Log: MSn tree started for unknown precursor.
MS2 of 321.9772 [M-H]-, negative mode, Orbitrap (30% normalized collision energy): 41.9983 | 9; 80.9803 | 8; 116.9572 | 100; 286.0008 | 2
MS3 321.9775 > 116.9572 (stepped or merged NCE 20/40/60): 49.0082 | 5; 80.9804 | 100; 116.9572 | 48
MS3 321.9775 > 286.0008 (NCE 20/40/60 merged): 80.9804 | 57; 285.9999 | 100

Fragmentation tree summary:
C14H9ClNO2S2- -(C10H7NO2S)-> C4H2ClS-
C14H9ClNO2S2- -(ClH)-> C14H8NO2S2-
Question: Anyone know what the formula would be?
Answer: C14H10ClNO2S2
Question: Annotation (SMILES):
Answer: c1(-c2ccc(CNC(=O)c3ccc(Cl)s3)o2)ccsc1
